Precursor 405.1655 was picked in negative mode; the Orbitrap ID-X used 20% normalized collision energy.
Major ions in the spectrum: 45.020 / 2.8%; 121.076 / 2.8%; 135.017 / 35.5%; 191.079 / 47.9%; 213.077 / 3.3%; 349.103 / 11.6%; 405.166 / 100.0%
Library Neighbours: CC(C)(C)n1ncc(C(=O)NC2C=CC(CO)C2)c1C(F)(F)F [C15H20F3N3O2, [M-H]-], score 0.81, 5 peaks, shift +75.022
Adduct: [M-H]-
Formula: C19H21F3N6O
Groups: amide; pyridine; pyrazole; trifluoromethyl
Smiles: Cc1cc(C)n(-c2ccc(NC(=O)c3cnn(C(C)(C)C)c3C(F)(F)F)cn2)n1
